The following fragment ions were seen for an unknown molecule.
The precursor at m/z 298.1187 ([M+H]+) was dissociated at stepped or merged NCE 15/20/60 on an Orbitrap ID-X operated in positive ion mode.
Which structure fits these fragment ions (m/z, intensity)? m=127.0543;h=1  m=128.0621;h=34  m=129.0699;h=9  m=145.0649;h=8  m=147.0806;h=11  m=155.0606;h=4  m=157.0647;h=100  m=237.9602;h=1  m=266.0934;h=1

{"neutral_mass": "297.1113", "precursor_ion": "C16H16N3O3+", "fragments": "157.0647 C11H9O+, 129.0699 C10H9+, 128.0621 C10H8+", "formula": "C16H15N3O3", "rdbe": "11", "groups": "ester; amide; methoxy; benzene ring; pyrazole", "smiles": "COC(=O)c1[nH]ncc1NC(=O)c1ccc2c(c1)CCC=C2"}
